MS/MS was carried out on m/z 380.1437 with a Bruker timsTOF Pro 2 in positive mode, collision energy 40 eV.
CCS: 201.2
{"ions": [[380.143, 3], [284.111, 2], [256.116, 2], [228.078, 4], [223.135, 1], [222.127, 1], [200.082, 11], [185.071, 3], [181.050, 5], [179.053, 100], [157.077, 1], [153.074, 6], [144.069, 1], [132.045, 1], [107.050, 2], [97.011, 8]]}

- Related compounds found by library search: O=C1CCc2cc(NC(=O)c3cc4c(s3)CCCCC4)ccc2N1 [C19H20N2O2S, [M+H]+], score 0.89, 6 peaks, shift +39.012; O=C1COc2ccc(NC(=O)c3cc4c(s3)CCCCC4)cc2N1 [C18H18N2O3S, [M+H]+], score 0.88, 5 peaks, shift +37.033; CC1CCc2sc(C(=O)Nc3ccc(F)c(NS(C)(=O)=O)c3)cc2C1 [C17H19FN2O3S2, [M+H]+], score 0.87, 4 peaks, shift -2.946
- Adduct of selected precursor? [M+H]+
- What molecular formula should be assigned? C21H21N3O2S
- Fragment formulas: 200.082 C11H10N3O+; 179.053 C10H11OS+; 97.011 C5H5S+
- Which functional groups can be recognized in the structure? amide, benzene ring, thiophene, pyrimidine
- Structure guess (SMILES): Cc1cc(Oc2ncccn2)ccc1NC(=O)c1cc2c(s1)CCCCC2
